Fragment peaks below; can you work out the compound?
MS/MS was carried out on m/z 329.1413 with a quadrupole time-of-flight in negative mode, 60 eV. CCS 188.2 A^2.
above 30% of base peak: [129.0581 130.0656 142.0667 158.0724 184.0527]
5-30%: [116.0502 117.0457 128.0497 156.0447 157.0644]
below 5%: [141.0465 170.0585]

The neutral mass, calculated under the [M-H]- assumption, is 329.1413 + 1.0073 = 330.1486 Da.
50 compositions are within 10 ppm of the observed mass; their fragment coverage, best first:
C20H18N4O +1.6 ppm, 100%
C17H19FN4O2 -1.9 ppm, 100%
C18H23N2O2P -3.4 ppm, 100%
Rather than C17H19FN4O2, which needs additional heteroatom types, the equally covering C20H18N4O is selected (+1.6 ppm, RDBE 14).
Annotated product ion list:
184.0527 C10H6N3O-, loss of C10H11N
158.0724 C9H8N3-, loss of C11H9NO
157.0644 C11H9O-, loss of C9H8N4
156.0447 C10H6NO-, loss of C10H11N3
142.0667 C10H8N-, loss of C10H9N3O
130.0656 C9H8N-, loss of C11H9N3O
129.0581 C9H7N-, loss of C11H10N3O
128.0497 C9H6N-, loss of C11H11N3O
116.0502 C8H6N-, loss of C12H11N3O
Annotation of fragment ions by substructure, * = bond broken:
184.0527 *C(=O)Nc1ccc(-c2cc[nH]n2)cc1
158.0724 *Nc1ccc(-c2cc[nH]n2)cc1
156.0447 *C(=O)Cn1c(*)cc2ccccc21
142.0667 *Cn1c(C)cc2ccccc21
Our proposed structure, C(C(=O)Nc1ccc(-c2cc[nH]n2)cc1)n1c(C)cc2ccccc21, matches the formula C20H18N4O.
